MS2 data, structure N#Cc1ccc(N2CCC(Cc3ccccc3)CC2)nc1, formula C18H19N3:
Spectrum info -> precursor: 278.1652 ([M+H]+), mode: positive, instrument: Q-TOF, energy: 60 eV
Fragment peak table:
peakList = [
    (146.072, 10, "C8H8N3+"),
    (144.056, 7, "C8H6N3+"),
    (132.056, 51, "C7H6N3+"),
    (115.055, 11, "C9H7+"),
    (105.045, 27, "C6H5N2+"),
    (103.030, 100, "C6H3N2+"),
    (91.055, 82, "C7H7+"),
    (76.018, 16, "C5H2N+")
]
